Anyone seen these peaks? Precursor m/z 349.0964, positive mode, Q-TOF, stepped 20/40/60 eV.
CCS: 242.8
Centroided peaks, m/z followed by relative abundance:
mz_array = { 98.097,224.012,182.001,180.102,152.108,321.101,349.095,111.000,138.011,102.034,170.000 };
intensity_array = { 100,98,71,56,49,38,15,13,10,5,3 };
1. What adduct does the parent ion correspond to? [M+H-NH3]+
2. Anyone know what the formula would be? C17H20ClN3O4
3. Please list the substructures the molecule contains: amide, benzene ring, aryl chloride
4. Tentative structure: CN(C(=O)CCn1c(=O)oc2cc(Cl)ccc21)C1(C(N)=O)CCCC1
